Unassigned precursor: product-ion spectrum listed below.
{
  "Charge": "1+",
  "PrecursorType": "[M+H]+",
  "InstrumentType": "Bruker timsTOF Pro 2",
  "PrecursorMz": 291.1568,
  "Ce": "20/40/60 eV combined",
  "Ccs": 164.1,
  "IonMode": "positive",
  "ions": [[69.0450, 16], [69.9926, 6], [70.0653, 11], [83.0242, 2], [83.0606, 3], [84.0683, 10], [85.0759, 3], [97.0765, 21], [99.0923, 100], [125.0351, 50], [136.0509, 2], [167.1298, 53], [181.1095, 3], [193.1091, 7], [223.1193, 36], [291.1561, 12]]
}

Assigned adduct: [M+H]+. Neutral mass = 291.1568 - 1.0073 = 290.1495 Da.
Mass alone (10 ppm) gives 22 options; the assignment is C13H18N6O2, error +1.4 ppm, RDBE 8.
Working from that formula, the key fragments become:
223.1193 C10H15N4O2+, loss of C3H4N2
193.1091 C9H13N4O+, loss of C4H6N2O
167.1298 C8H15N4+, loss of C5H4N2O2
125.0351 C5H5N2O2+, loss of C8H14N4
99.0923 C5H11N2+, loss of C8H8N4O2
97.0765 C5H9N2+, loss of C8H10N4O2
84.0683 C4H8N2+, loss of C9H11N4O2
70.0653 C4H8N+, loss of C9H11N5O2
69.0450 C3H5N2+, loss of C10H14N4O2
Bond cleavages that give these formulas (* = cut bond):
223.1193 *C1CN(C(=O)Nc2cc(C)on2)CCN1C
193.1091 *C(=O)N1CCN(C)C(c2ncc[nH]2)C1
167.1298 *N1CCN(C)C(c2ncc[nH]2)C1
125.0351 *C(=O)Nc1cc(C)on1
Correct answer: c1c(NC(=O)N2CCN(C)C(c3ncc[nH]3)C2)noc1C with formula C13H18N6O2
